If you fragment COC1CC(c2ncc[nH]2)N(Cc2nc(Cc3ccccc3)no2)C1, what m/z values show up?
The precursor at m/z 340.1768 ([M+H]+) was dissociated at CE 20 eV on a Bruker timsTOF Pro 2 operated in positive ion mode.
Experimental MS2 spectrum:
tall (30-100%): 180.114, 272.140, 340.178. medium (5-30%): 69.045, 91.055, 240.113. short (0-5%): 100.076, 112.076, 148.087, 155.082, 174.067, 191.094, 244.145.
Ion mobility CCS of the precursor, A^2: 178.3
